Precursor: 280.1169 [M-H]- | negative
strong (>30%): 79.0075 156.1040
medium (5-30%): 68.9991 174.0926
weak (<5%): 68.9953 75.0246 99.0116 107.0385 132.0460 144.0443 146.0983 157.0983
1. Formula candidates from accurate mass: C12H18F3NO3 (+1.1 ppm), C15H20FNOS (-2.8 ppm), C9H19N3O7 (+6.7 ppm), C10H17F6NO (+9.8 ppm); 18 CHNOPSFCl formulas within 10 ppm
2. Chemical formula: C12H18F3NO3
3. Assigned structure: CC1CCC(NC(=O)CCC(F)(F)F)(C(=O)O)CC1
4. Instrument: Bruker timsTOF Pro 2
5. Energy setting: 60 eV
6. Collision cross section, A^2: 163.1
